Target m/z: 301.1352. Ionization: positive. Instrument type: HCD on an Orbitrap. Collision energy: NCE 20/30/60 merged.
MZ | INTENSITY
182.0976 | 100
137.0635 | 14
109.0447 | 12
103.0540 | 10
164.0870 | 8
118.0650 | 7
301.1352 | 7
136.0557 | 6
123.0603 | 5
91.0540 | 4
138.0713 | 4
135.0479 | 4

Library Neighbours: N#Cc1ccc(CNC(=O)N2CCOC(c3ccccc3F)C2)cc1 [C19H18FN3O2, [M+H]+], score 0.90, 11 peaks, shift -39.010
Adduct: [M+H]+
Formula: C17H17FN2O2
Diagnostic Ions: 109.0447 = fluorobenzyl, 91.0540 = benzyl/tropylium
Groups: urea; benzene ring; morpholine; aryl fluoride
Smiles: O=C(Nc1ccccc1)N1CCOC(c2ccc(F)cc2)C1
